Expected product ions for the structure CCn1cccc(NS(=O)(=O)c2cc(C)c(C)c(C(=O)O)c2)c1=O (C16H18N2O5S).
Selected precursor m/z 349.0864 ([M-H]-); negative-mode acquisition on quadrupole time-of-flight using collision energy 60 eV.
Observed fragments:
63.962: 4%, 108.033: 100%, 137.072: 43%, 169.032: 5%
CCS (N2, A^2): 172.7
